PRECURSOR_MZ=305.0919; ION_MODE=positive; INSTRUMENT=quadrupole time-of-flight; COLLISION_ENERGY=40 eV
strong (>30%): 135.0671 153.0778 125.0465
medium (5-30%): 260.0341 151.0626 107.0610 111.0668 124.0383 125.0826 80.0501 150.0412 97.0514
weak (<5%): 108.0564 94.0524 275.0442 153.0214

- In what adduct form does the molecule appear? [M+H]+
- What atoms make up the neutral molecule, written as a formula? C13H13ClN6O
- 2D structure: CCNc1n[nH]c(N)c1-c1nc(-c2ccc(Cl)cc2)no1
